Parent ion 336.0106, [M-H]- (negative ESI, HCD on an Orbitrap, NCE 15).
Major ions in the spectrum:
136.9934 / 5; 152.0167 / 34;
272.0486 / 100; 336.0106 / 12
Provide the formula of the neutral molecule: C13H11N3O4S2
State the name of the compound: tenoxicam
Write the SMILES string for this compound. CN1C(C(=O)Nc2ccccn2)=C(O)c2sccc2S1(=O)=O
